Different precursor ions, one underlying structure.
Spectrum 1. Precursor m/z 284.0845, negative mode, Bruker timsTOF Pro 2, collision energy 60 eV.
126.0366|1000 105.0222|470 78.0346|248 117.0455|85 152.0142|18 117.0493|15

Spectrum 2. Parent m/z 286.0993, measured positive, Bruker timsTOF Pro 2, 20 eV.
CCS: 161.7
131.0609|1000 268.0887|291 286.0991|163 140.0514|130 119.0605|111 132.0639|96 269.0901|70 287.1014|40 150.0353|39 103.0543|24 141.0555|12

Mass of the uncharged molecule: 285.0918 from 284.0845 as [M-H]-, 285.0920 from 286.0993 as [M+H]+.
Question: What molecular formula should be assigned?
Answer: C15H12FN3O2
Question: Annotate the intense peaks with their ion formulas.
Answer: from the [M+H]+ precursor, 268.0887 C15H11FN3O+; 150.0353 C8H5FNO+; 140.0514 C7H7FNO+; 131.0609 C8H7N2+; 119.0605 C7H7N2+
Question: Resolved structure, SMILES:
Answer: O=C(Cn1ncc2ccccc21)Nc1c(O)cccc1F
